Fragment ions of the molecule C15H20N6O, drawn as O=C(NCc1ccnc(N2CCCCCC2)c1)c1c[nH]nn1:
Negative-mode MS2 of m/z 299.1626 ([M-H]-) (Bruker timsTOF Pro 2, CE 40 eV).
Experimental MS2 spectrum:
over 30% at m/z 299.162 [C15H19N6O-] / 189.140 [C12H17N2-] / 175.124 [C11H15N2-] / 68.025 [C2H2N3-].
5 to 30% at m/z 202.135 [C12H16N3-] / 200.120 [C12H14N3-] / 107.061 [C6H7N2-] / 103.030 [C6H3N2-].
up to 5% at m/z 131.050.
